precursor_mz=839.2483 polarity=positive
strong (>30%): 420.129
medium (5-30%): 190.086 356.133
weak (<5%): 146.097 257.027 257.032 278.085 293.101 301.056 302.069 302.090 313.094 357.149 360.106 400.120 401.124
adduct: [2M+H]+
neutral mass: 419.1205
formula: C19H16F3N5O3
fragments: 190.086 C11H12NO2+
smiles: O=C(c1cnn(-c2ccc(=O)[nH]n2)c1C(F)(F)F)N1CCOC(c2ccccc2)C1
instrument: Bruker timsTOF Pro 2
collision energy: 40 eV
ccs: 273.0
